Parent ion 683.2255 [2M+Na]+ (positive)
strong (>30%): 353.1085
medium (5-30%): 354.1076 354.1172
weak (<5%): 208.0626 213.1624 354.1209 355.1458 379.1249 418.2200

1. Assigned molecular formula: C15H17F3N2O3
2. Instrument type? Bruker timsTOF Pro 2
3. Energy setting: 40 eV
4. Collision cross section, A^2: 250.7
